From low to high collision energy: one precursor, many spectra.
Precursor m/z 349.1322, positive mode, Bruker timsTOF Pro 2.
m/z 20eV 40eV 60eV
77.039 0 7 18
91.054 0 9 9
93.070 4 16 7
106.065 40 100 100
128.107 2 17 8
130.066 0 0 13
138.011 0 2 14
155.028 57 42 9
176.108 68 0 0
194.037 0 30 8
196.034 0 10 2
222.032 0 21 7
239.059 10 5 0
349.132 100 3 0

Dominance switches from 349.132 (C18H22ClN2O3+) to 106.065 (C7H8N+) across the collision energy range.
{"adduct": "[M+H]+", "fragments": "239.059 C11H12ClN2O2+; 222.032 C11H9ClNO2+; 194.037 C10H9ClNO+; 176.108 C11H14NO+; 138.011 C7H5ClN+; 130.066 C9H8N+; 128.107 C7H14NO+; 106.065 C7H8N+", "formula": "C18H21ClN2O3", "smiles": "O=C1C(C(=O)N2C3CCC2CC(O)C3)CCN1c1cccc(Cl)c1", "name": "1-(3-chlorophenyl)-3-{3-hydroxy-8-azabicyclo[3.2.1]octane-8-carbonyl}pyrrolidin-2-one"}
